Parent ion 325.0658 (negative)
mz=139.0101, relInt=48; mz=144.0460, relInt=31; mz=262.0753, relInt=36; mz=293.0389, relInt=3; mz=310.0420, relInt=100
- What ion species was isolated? [M-H]-
- Predicted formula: C17H14N2O3S
- For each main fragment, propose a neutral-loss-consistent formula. 310.0420 C16H10N2O3S-; 293.0389 C16H9N2O2S-; 262.0753 C16H10N2O2-; 144.0460 C9H6NO-; 139.0101 C6H5NOS-
- Elucidated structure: CS(=O)c1cccc(NC(=O)c2c[nH]c3ccccc3c2=O)c1
- Compound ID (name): N-(3-methanesulfinylphenyl)-4-oxo-1,4-dihydroquinoline-3-carboxamide
- Instrument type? Bruker timsTOF Pro 2
- Which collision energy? 40 eV
- Collision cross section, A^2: 177.1
